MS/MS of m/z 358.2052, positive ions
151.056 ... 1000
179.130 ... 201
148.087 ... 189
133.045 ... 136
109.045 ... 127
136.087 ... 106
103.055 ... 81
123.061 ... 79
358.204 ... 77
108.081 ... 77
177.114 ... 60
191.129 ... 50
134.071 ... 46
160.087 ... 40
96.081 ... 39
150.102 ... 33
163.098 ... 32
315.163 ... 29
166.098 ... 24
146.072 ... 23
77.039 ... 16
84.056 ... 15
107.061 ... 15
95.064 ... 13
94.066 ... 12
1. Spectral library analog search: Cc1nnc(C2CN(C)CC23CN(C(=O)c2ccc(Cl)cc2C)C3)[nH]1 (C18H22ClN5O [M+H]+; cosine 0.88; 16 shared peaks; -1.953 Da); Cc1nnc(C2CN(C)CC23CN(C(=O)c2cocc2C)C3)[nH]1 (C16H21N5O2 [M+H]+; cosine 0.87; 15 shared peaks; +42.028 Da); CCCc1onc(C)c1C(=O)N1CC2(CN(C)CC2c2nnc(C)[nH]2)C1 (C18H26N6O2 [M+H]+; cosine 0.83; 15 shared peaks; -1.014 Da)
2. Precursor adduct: [M+H]+
3. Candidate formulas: C19H24FN5O (+4.0 ppm), C10H28ClN9O3 (-6.8 ppm), C18H32ClN3S (-7.3 ppm); 37 CHNOPSFCl formulas within 10 ppm
4. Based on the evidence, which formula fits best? C19H24FN5O
5. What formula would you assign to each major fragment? 179.130 C9H15N4+; 151.056 C9H8FO+; 148.087 C8H10N3+
6. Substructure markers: 109.045 = fluorobenzyl
7. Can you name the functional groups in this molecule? amide, tertiary amine, benzene ring, pyrrolidine, aryl fluoride
8. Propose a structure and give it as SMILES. CCc1ccc(F)cc1C(=O)N1CC2(CN(C)CC2c2nnc(C)[nH]2)C1
9. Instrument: Bruker timsTOF Pro 2
10. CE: 40 eV
